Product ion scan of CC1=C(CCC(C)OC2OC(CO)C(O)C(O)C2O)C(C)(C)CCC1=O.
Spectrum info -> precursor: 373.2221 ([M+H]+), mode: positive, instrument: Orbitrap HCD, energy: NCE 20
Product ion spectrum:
<pre>
• 85.0282 → 3 C4H5O2+,
• 119.0854 → 2 C9H11+,
• 175.1482 → 8 C13H19+,
• 193.1588 → 10 C13H21O+,
• 211.1694 → 100 C13H23O2+
</pre>
